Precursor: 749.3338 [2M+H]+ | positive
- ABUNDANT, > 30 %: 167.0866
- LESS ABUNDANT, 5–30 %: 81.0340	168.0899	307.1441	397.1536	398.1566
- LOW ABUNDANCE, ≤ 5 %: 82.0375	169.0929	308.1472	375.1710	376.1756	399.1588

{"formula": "C23H22N2O3", "smiles": "O=C(NC(c1ccccc1)c1ccccc1)C1CC(=O)N(Cc2ccco2)C1", "instrument": "Bruker timsTOF Pro 2", "collision_energy": "40 eV", "ccs": "271.0"}
